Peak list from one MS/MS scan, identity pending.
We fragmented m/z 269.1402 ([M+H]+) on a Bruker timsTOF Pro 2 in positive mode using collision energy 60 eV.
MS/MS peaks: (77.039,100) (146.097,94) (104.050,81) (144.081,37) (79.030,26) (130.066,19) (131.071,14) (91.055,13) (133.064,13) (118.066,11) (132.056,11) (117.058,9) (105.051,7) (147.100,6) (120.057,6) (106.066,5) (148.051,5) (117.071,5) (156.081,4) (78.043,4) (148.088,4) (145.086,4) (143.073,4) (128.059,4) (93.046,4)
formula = C15H16N4O
smiles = O=C1C(Nc2cnccn2)CCCN1c1ccccc1
